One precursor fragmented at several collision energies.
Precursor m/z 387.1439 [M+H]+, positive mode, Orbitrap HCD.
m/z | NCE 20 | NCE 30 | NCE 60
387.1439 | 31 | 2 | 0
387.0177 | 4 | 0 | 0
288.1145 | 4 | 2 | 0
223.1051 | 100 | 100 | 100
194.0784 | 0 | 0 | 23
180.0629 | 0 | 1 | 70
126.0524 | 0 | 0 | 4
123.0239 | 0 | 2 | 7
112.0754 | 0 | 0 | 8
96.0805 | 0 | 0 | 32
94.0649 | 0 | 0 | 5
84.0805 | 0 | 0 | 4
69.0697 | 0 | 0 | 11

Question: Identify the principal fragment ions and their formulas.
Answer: 223.1051 C9H14F3N2O+, 194.0784 C8H11F3NO+, 180.0629 C7H9F3NO+, 96.0805 C6H10N+, 69.0697 C5H9+
Question: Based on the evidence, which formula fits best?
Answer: C17H18F4N4O2
Question: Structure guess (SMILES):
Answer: O=C(NCC(F)(F)F)C1CCN(Cc2noc(-c3ccc(F)cc3)n2)CC1
